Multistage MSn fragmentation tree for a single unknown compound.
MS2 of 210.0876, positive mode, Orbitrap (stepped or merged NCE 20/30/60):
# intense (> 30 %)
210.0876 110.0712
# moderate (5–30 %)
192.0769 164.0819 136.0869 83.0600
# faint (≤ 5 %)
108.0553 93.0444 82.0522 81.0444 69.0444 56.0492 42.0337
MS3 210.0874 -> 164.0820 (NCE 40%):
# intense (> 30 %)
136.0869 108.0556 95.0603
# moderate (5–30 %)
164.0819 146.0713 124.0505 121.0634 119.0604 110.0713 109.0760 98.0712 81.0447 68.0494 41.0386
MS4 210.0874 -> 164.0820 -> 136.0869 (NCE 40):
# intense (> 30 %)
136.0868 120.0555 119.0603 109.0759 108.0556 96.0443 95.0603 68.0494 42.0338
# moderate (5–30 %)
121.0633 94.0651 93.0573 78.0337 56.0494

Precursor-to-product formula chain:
C9H12N3O3+ -(CH2O2)-> C8H10N3O+ -(CO)-> C7H10N3+
Adduct	[M+H]+
Formula	C9H11N3O3
Smiles	Cn1ccc(N2CC(C(=O)O)CC2=O)n1
